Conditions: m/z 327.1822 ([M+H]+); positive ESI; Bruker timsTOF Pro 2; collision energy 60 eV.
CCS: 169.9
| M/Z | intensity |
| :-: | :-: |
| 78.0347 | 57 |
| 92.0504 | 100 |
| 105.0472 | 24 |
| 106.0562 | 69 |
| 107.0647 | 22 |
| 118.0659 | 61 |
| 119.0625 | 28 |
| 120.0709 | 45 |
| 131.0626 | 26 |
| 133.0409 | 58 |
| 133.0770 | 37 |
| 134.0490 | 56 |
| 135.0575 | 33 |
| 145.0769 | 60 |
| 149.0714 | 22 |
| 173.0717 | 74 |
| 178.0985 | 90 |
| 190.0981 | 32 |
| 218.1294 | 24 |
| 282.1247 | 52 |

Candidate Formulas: C18H22N4O2 (+2.0 ppm), C13H23ClN8 (+4.6 ppm), C15H28F2O3S (+6.7 ppm); 33 CHNOPSFCl formulas within 10 ppm
Formula: C18H22N4O2
Precursor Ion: C18H23N4O2+
Fragments: 178.0985 C9H12N3O+; 173.0717 C10H9N2O+; 92.0504 C6H6N+
Smiles: CCNC(=O)c1ccc(N2CCC(OCc3ccncc3)C2)nc1
